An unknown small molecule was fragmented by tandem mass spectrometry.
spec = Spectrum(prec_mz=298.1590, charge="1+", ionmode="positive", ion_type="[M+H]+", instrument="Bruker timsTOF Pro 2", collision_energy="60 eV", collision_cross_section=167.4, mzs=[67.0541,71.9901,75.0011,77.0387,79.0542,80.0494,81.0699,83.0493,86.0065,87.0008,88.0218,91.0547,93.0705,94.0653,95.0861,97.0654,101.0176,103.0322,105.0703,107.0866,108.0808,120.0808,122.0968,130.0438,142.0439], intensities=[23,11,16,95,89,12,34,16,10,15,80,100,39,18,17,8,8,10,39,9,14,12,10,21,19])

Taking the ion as [M+H]+, the neutral mass is 298.1590 - 1.0073 = 297.1517 Da.
The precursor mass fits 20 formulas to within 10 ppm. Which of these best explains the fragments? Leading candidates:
C14H23N3O2S +2.1 ppm, 100%
C16H24ClNO2 +7.3 ppm, 80%
C16H21F2NO2 -7.8 ppm, 81%
C15H24NO3P +7.9 ppm, 80%
m/z 87.0008 -> C2H3N2S+ (from C14H23N3O2S); no match within C16H21F2NO2.
Best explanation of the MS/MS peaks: C14H23N3O2S (+2.1 ppm, RDBE 5).
Reading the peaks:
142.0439 C5H8N3S+, loss of C9H16O2
130.0438 C4H8N3S+, loss of C10H16O2
105.0703 C8H9+, loss of C6H15N3O2S
93.0705 C7H9+, loss of C7H15N3O2S
91.0547 C7H7+, loss of C7H17N3O2S
81.0699 C6H9+, loss of C8H15N3O2S
79.0542 C6H7+, loss of C8H17N3O2S
77.0387 C6H5+, loss of C8H19N3O2S
67.0541 C5H7+, loss of C9H17N3O2S
Fragments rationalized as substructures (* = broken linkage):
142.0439 *CN(*)c1nc(CC)ns1
130.0438 *N(*)c1nc(CC)ns1
The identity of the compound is CCc1nsc(N2CC3(CCOCC3)CCC2CO)n1, formula C14H23N3O2S.
